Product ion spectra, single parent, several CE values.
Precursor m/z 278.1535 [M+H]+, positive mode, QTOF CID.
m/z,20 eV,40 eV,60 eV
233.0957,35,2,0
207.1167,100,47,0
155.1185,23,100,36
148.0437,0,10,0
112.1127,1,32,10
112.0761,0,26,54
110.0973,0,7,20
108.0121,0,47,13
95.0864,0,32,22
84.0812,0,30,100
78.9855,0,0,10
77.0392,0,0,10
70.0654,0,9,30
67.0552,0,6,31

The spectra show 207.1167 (C8H19N2O2S+) as the strongest signal at low energy, with 84.0812 (C5H10N+) taking its place at high energy.
1. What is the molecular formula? C11H23N3O3S
2. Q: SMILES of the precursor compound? CCNC(=O)N1CCCCC1CCNS(C)(=O)=O
